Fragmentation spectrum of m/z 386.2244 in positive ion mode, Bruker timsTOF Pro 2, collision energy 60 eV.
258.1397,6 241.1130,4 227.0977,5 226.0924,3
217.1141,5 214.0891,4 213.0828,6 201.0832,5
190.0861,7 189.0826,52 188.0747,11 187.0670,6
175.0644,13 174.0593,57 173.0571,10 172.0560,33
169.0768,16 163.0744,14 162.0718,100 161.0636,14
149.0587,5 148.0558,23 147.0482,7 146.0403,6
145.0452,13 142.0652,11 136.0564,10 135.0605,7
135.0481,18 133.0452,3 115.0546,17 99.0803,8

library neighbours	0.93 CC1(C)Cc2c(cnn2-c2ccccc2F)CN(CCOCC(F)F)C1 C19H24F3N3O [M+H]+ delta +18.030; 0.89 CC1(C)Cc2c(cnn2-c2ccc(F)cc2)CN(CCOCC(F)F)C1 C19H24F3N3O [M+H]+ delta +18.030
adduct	[M+H]+
formula	C22H28FN3O2
smiles	COCC1(CC(=O)N2Cc3cnn(-c4ccc(F)cc4)c3CC(C)(C)C2)CC1
